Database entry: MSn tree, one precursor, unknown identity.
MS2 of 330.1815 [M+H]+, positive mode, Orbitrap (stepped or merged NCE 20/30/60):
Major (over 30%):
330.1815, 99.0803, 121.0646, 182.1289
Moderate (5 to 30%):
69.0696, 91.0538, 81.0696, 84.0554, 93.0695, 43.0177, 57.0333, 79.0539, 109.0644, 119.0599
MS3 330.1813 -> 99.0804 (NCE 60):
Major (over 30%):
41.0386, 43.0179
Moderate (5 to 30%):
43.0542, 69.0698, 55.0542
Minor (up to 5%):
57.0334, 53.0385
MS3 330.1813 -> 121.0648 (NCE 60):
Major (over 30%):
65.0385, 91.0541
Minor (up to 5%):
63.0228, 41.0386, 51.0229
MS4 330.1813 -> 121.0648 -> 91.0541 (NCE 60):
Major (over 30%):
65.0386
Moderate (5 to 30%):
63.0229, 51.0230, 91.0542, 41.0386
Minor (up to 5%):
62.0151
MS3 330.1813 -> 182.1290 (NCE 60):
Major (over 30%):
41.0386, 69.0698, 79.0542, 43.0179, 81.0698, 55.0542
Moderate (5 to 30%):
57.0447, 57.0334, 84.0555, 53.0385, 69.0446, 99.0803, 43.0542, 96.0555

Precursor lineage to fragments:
C18H24N3O3+ -(C12H13N3O2)-> C6H11O+
C18H24N3O3+ -(C10H15N3O2)-> C8H9O+ -(CH2O)-> C7H7+
C18H24N3O3+ -(C9H8O2)-> C9H16N3O+
Formula: C18H23N3O3
Smiles: N(C(=O)Cc1ccccc1OC)c1cnn(CC2CCOCC2)c1
